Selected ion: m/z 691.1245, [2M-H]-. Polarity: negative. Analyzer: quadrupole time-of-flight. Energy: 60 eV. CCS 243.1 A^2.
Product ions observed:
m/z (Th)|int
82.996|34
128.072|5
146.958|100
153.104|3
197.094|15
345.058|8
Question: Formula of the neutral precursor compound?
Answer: C13H18N2O5S2
Question: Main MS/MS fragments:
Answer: 345.058 C13H17N2O5S2-, 197.094 C9H13N2O3-, 146.958 C4H3O2S2-, 128.072 C6H10NO2-, 82.996 C4H3S-
Question: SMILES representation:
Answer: CN(CC(=O)NC1(C(=O)O)CCCC1)S(=O)(=O)c1cccs1
